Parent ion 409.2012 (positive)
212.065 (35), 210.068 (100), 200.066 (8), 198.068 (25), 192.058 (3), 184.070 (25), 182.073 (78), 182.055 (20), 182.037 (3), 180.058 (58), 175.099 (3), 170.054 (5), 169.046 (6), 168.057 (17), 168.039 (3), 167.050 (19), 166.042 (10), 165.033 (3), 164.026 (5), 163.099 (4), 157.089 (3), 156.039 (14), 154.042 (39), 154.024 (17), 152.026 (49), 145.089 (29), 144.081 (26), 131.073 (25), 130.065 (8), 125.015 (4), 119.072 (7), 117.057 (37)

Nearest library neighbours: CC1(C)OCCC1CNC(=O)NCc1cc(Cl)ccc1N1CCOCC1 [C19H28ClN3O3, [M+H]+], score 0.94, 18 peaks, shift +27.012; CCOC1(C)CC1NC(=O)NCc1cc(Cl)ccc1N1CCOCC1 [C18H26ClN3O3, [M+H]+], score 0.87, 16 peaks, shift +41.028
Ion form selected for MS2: [M+H]+
Assigned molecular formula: C20H29ClN4O3
Which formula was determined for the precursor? C20H30ClN4O3+
Peak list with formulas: 210.068 C11H13ClNO+; 182.073 C10H13ClN+; 180.058 C10H11ClN+; 154.042 C8H9ClN+; 152.026 C8H7ClN+; 145.089 C10H11N+; 144.081 C10H10N+; 117.057 C8H7N+
What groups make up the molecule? amide; aniline nitrogen; urea; benzene ring; morpholine; aryl chloride
SMILES: O=C(CNC(=O)NCC1CCCC1)NCc1cc(Cl)ccc1N1CCOCC1
Instrument: Bruker timsTOF Pro 2
Which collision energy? 60 eV
CCS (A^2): 196.1
